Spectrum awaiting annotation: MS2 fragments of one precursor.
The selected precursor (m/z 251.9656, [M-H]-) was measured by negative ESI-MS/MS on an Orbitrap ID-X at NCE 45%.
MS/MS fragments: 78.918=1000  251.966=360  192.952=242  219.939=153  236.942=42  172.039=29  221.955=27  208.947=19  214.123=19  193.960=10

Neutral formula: C10H8BrNO2. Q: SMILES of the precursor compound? COC(=O)c1c[nH]c2cc(Br)ccc12. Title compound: Methyl 6-bromo-1H-indole-3-carboxylate. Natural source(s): Iotrochota purpurea.
